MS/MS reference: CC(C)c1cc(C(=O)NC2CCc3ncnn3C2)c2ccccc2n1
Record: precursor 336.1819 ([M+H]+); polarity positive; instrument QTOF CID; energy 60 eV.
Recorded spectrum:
122.071(0.19); 128.050(0.65); 154.066(0.18); 156.081(0.51); 170.097(0.46); 171.105(0.70); 199.087(1.00); 200.095(0.25)
